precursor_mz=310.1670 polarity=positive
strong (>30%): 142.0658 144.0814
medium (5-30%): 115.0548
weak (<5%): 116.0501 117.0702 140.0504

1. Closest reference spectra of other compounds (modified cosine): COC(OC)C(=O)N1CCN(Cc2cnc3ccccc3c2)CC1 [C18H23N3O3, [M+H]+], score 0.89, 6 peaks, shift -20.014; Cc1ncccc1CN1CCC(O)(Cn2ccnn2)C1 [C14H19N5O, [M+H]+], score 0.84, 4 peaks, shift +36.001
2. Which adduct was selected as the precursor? [M+H]+
3. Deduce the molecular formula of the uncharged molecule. C17H19N5O
4. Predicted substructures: tertiary amine; benzene ring; pyridine; morpholine
5. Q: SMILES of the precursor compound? c1ccc2ncc(CN3CCOC(Cn4ccnn4)C3)cc2c1
6. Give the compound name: 3-({2-[(1H-1,2,3-triazol-1-yl)methyl]morpholin-4-yl}methyl)quinoline
7. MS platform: Bruker timsTOF Pro 2
8. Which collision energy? 40 eV
9. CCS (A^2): 165.8
